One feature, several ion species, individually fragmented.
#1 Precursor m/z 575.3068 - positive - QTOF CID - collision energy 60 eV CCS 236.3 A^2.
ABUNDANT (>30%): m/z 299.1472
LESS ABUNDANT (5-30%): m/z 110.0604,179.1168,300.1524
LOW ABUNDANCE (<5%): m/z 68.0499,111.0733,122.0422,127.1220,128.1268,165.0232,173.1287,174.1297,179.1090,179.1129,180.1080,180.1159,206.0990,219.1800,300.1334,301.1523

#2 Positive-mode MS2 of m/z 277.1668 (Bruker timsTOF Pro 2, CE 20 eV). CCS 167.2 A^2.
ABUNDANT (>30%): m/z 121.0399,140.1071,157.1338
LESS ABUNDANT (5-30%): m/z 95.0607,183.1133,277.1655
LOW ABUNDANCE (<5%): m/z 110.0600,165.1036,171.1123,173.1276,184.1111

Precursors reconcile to 276.1588 from 575.3068 as [2M+Na]+; 276.1595 from 277.1668 as [M+H]+.
formula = C14H20N4O2
fragments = from the [2M+Na]+ precursor, 299.1472 C14H20N4NaO2+, 110.0604 C6H8NO+
smiles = c1ncccc1NC(=O)NCCN1CCCCCC1=O
